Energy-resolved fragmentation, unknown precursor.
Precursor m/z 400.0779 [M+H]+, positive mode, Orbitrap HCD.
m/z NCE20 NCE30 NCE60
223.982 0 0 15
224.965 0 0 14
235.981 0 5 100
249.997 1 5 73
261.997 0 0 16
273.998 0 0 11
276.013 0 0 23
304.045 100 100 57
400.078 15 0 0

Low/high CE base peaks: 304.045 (C14H15BrN3+) / 235.981 (C9H7BrN3+).
{"formula": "C18H18BrN5O", "smiles": "Brc1ccc2nc(N3CCC(COc4cnccn4)CC3)ncc2c1"}
